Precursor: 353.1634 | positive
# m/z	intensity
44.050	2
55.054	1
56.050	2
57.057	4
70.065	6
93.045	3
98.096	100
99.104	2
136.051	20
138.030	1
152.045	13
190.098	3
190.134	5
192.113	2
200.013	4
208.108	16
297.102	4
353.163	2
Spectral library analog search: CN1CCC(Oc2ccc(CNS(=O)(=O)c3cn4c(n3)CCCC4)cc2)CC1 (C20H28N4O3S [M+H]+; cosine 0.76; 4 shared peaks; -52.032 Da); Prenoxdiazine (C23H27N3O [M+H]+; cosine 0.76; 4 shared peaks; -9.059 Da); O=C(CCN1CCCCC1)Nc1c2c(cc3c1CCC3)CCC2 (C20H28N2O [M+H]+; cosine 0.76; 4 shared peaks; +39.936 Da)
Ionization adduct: [M+H]+
Which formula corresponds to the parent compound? C16H24N4O3S
Proposed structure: CCCCn1nc2ccc(S(=O)(=O)N3CCCCCC3)cn2c1=O
Compound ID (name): 6-(AZEPANE-1-SULFONYL)-2-BUTYL-2H,3H-[1,2,4]TRIAZOLO[4,3-A]PYRIDIN-3-ONE
MS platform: Orbitrap ID-X
CE: 45% (normalized)
